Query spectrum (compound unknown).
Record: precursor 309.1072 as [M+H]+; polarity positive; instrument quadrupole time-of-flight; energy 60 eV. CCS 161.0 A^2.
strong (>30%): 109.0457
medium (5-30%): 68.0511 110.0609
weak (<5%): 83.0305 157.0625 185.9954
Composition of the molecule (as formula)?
C15H17FN2O2S
What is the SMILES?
Cc1noc(C)c1CSCC(=O)NCc1ccc(F)cc1
What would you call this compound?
2-{[(3,5-dimethyl-1,2-oxazol-4-yl)methyl]sulfanyl}-N-[(4-fluorophenyl)methyl]acetamide
